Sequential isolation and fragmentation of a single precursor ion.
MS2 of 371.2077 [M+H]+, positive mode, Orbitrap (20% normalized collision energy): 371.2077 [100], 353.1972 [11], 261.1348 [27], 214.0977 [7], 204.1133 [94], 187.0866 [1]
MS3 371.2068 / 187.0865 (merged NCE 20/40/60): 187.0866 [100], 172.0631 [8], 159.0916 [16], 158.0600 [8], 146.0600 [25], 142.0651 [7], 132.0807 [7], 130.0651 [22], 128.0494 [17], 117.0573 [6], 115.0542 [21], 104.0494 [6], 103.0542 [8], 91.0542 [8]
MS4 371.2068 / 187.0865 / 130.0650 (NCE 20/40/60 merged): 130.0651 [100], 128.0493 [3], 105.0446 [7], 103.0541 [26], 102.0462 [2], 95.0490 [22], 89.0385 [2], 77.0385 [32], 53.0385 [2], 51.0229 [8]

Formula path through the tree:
C20H27N4O3+, minus C9H16N2O2 gives C11H11N2O+, minus C2H3NO gives C9H8N+
Formula	C20H26N4O3
Smiles	Cc1c(NC(=O)CNC(=O)C2CCCCC2)c(=O)n(-c2ccccc2)n1C
